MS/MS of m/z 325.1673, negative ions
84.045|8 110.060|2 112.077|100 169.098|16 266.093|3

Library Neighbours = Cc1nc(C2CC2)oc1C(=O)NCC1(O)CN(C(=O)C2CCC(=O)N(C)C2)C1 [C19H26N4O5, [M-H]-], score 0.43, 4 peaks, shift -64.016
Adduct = [M-H]-
Candidate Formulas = C9H24FN8O2P (+0.6 ppm), C18H22N4O2 (+0.9 ppm), C10H26N6O4S (+2.9 ppm), C12H24F2N4O4 (-6.1 ppm), C14H28ClFN2O3 (-8.2 ppm); 33 CHNOPSFCl formulas within 10 ppm
Formula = C18H22N4O2
Precursor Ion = C18H21N4O2-
Fragments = 169.098 C8H13N2O2-; 112.077 C6H10NO-; 84.045 C4H6NO-
Smiles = CNC(=O)C1(C(=O)N(C)Cc2nc(-c3ccccc3)c[nH]2)CCC1
Instrument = Bruker timsTOF Pro 2
Collision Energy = 40 eV
Ccs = 181.2
